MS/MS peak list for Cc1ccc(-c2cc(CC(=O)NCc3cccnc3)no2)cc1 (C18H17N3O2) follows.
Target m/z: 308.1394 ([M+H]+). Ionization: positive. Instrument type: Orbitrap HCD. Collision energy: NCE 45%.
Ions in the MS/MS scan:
65.0387, 6
92.0497, 100 C6H6N+
109.0763, 28 C6H9N2+
110.0604, 3
117.0703, 9
119.0495, 13
135.0558, 5 C7H7N2O+
143.0609, 5
144.0813, 10 C10H10N+
190.0871, 3
200.0715, 3 C12H10NO2+
